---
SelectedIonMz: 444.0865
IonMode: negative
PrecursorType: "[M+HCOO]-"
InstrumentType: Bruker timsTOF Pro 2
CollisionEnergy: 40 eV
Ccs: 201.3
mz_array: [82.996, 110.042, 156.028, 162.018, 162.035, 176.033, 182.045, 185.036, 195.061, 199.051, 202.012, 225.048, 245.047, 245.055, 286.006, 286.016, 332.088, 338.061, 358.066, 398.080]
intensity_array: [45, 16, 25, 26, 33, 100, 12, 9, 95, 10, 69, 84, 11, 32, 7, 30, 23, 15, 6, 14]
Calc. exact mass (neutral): 399.0864
Formula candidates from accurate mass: C11H19ClFN7O4S (-2.2 ppm), C10H16F6N5O3P (-3.0 ppm), C17H16F3N3O3S (+4.6 ppm); 188 CHNOPSFCl formulas within 10 ppm
Provide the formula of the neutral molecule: C17H16F3N3O3S
Can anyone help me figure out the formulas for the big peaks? 225.048 C10H7F2N2O2-, 202.012 C8H3F3NO2-, 176.033 C7H5F3NO-
Annotation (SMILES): O=C(Cn1cc(C(F)(F)F)ccc1=O)N1CCN(C(=O)c2cccs2)CC1
